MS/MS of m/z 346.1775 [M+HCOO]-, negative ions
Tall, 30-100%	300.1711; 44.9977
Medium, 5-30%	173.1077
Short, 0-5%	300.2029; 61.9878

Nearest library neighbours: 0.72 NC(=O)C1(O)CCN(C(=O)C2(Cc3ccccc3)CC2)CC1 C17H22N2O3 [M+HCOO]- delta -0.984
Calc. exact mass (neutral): 301.1790
Which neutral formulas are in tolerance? C17H23N3O2 (+0.9 ppm), C10H23N9S (-1.4 ppm), C12H24ClN7 (+3.7 ppm); 9 CHNOPSFCl formulas within 5 ppm
What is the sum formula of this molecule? C17H23N3O2
Which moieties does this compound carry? urea; benzene ring; indole
Top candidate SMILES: Cc1cccc2[nH]cc(CCNC(=O)NC3CCOCC3)c12
Which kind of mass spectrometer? Orbitrap ID-X
CE: NCE 20%
